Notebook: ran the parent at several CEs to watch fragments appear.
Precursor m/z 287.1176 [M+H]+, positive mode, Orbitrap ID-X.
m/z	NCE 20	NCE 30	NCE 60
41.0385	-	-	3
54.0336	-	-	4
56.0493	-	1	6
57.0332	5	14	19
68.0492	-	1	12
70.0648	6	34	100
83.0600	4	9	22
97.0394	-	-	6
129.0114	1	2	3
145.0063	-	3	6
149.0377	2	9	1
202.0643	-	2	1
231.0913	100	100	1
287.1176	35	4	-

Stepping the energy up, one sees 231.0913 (C8H15N4O2S+) lose its lead to 70.0648 (C4H8N+).
Question: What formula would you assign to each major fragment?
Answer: 231.0913 C8H15N4O2S+; 83.0600 C4H7N2+; 70.0648 C4H8N+; 68.0492 C4H6N+; 57.0332 C3H5O+
Question: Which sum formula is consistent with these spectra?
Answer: C11H18N4O3S
Question: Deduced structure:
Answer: CCC(=O)N1CCC(NS(=O)(=O)c2ccnn2C)C1
